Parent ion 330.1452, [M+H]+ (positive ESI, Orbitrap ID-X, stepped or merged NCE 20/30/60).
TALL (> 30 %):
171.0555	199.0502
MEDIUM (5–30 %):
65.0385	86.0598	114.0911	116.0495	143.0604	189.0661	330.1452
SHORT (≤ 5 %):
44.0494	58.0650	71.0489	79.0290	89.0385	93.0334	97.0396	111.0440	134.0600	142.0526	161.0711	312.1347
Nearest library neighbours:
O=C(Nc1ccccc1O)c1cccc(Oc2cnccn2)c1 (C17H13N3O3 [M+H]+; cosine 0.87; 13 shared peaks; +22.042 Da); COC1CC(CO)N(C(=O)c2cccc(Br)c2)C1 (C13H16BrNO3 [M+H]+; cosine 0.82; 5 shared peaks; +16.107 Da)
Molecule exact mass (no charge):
329.1376
State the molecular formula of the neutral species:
C17H19N3O4
MS2 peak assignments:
199.0502 C11H7N2O2+, 171.0555 C10H7N2O+, 116.0495 C8H6N+, 114.0911 C6H12NO+, 86.0598 C4H8NO+
Inferred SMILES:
O=C(c1cccc(Oc2cnccn2)c1)N1CCOCC1CCO
